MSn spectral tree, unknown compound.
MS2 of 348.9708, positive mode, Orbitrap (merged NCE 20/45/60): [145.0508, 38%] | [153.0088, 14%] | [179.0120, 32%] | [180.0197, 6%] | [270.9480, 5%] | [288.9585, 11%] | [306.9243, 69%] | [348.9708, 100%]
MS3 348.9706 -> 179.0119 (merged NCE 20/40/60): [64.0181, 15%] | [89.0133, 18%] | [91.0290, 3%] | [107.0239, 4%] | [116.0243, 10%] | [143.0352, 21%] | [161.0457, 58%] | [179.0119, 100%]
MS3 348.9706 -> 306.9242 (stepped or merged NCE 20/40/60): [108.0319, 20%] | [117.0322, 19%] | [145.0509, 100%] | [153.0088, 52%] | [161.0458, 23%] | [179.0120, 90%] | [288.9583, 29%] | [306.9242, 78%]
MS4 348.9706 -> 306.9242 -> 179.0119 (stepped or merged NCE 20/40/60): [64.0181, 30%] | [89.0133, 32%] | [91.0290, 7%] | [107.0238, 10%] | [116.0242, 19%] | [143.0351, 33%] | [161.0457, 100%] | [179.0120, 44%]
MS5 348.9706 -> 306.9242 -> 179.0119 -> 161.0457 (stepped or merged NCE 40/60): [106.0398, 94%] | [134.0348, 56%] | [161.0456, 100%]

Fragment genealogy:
C10H11ClIN4+ -(C3H7I)-> C7H4ClN4+
C10H11ClIN4+ -(C3H6)-> C7H5ClIN4+ -(HI)-> C7H4ClN4+
{"adduct": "[M+H]+", "formula": "C10H10ClIN4", "smiles": "CC(C)n1cc(-c2ccnc(Cl)n2)c(I)n1"}
